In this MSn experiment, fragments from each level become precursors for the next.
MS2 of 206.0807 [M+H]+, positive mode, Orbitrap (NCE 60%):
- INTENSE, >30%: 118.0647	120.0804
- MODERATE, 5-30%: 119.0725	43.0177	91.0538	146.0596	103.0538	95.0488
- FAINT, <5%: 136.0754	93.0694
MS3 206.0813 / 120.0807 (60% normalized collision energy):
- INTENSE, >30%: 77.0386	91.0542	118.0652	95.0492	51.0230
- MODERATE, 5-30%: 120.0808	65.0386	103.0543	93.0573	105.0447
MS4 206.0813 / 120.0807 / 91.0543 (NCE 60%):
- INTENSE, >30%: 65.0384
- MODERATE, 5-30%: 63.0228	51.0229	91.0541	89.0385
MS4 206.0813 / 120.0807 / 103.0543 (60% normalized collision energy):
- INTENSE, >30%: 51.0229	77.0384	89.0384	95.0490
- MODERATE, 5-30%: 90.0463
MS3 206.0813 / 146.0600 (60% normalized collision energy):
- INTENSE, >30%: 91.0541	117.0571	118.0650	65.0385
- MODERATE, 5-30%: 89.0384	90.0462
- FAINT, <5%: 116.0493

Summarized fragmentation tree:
C11H12NO3+, minus C3H2O3 gives C8H10N+, minus CH3N gives C7H7+
C11H12NO3+, minus C3H2O3 gives C8H10N+, minus H3N gives C8H7+
C11H12NO3+, minus C2H4O2 gives C9H8NO+
Formula	C11H11NO3
Smiles	CC(=O)N1CCc2cc(C(=O)O)ccc21
